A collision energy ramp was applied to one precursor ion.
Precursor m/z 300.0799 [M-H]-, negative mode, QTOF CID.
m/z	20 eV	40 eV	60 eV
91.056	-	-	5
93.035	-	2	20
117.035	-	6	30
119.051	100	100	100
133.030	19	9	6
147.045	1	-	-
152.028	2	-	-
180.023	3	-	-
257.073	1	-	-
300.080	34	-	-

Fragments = 133.030 C8H5O2-; 119.051 C8H7O-; 117.035 C8H5O-; 93.035 C6H5O-
Formula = C17H16ClNO2
Smiles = Cc1ccc(Cl)cc1CNC(=O)C1COc2ccccc21
